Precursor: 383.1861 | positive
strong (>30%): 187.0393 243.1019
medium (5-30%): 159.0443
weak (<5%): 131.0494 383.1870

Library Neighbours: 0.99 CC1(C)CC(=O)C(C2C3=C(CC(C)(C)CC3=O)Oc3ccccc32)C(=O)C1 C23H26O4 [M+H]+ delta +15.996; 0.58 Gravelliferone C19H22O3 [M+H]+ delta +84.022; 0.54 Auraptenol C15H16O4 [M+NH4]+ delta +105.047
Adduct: [M+H]+
Candidate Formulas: C18H29F3O3S (-0.3 ppm), C23H26O5 (+2.1 ppm), C16H24ClFN8 (-2.2 ppm), C13H24F2N6O5 (+3.1 ppm), C21H31FOS2 (-3.2 ppm); 38 CHNOPSFCl formulas within 5 ppm
Formula: C23H26O5
Groups: ketone; phenol; benzene ring
Smiles: CC1(C)CC(=O)C2=C(C1)OC1=C(C(=O)CC(C)(C)C1)C2c1ccc(O)cc1O
Instrument: Orbitrap ID-X
Collision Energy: stepped or merged NCE 15/20/30/60
